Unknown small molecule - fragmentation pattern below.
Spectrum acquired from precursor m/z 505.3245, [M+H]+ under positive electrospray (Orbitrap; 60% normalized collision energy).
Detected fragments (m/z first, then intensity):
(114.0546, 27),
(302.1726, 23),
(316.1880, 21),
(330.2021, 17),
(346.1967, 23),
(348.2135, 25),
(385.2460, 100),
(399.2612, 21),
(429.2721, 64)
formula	C24H40N8O4
name	dipyridamole
smiles	OCCN(CCO)c1nc(N2CCCCC2)c2nc(N(CCO)CCO)nc(N3CCCCC3)c2n1
reported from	Prangos ferulacea
